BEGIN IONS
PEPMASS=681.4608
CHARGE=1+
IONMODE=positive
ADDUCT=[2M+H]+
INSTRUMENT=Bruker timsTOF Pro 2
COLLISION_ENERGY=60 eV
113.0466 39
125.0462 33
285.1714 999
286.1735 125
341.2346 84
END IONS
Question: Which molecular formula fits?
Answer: C20H28N4O
Question: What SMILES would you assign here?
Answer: CC1(C)CCN(C(=O)c2ncn(C(C)(C)C)n2)CC1c1ccccc1
